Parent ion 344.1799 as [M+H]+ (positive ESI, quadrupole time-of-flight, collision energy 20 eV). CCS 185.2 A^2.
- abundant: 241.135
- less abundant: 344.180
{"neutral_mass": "343.1718", "candidate_formulas": "C15H28ClF2NO3 (+0.1 ppm), C19H25N3OS (+2.3 ppm), C17H30NO2PS (-2.5 ppm), C15H25N3O6 (-5.0 ppm), C14H25F4N3S (+6.1 ppm); 43 CHNOPSFCl formulas within 10 ppm", "formula": "C19H25N3OS", "fragments": "241.135 C15H17N2O+", "smiles": "Cc1ccc(C(=O)N2CCSCC2)cc1NC1CCCC(C#N)C1", "name": "3-{[2-methyl-5-(thiomorpholine-4-carbonyl)phenyl]amino}cyclohexane-1-carbonitrile"}
